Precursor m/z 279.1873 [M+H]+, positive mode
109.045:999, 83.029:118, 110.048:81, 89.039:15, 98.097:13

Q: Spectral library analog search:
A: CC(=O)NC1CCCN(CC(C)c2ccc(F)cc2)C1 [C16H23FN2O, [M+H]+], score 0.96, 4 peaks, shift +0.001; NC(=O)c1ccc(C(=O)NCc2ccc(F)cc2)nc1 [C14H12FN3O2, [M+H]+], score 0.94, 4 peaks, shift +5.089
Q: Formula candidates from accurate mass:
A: C18H27Cl (-0.4 ppm), C16H23FN2O (+2.1 ppm), C15H28ClFO (-4.5 ppm), C16H26N2S (-5.9 ppm), C11H26N4O2S (+8.5 ppm); 10 CHNOPSFCl formulas within 10 ppm
Q: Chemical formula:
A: C16H23FN2O
Q: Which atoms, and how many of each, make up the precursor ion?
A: C16H24FN2O+
Q: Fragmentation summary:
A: 109.045 C7H6F+
Q: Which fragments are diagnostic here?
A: 109.045 = fluorobenzyl
Q: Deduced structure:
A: CC(CN1CC(C(N)=O)CCC1C)c1ccc(F)cc1
Q: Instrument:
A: Bruker timsTOF Pro 2
Q: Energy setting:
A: 60 eV
Q: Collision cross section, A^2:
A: 161.3
